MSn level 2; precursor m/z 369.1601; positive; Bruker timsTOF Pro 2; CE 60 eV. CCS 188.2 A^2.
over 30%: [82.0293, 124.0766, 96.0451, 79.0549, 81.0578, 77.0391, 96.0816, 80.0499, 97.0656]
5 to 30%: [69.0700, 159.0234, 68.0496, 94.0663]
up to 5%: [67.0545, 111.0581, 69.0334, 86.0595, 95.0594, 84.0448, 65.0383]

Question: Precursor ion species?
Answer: [M+H]+
Question: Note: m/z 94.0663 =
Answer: C6H8N+
Question: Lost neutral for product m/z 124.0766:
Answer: C9H15N3O3S
Question: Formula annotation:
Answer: C16H24N4O4S
Question: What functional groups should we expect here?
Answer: sulfonamide, morpholine, pyrazole
Question: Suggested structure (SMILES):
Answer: Cc1nn(Cc2ncoc2C(C)C)c(C)c1S(=O)(=O)N1CCOCC1
